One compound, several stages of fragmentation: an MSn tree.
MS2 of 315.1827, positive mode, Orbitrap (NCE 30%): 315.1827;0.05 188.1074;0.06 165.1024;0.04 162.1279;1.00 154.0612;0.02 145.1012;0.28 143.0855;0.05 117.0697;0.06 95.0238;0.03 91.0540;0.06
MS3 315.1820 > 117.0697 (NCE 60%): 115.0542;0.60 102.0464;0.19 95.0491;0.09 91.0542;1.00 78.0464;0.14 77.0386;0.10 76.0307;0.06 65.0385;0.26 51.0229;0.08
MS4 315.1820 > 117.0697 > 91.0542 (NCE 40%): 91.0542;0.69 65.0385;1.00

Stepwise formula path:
C17H23N4O2+ -(C8H14N4O2)-> C9H9+ -(C2H2)-> C7H7+
- Precursor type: [M+H]+
- Which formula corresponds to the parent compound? C17H22N4O2
- Elucidated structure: COc1nn(C)cc1NC(=O)N1CCC(Cc2ccccc2)C1
